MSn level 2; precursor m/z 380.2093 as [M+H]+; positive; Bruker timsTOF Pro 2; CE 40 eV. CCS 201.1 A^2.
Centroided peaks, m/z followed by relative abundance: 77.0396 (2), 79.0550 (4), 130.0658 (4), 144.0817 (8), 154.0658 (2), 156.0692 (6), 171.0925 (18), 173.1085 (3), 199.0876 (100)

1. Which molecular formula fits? C21H25N5O2
2. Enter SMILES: C(C1CC(O)C(NC(=O)c2ccc(C)c(-c3cnn(C)c3)c2)C1)n1cccn1
